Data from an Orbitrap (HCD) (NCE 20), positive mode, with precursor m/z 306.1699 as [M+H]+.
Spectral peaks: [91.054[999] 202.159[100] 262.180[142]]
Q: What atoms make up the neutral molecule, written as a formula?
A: C17H23NO4
Q: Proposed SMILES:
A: COC(=O)C(NC(=O)OCc1ccccc1)C1CCCCC1
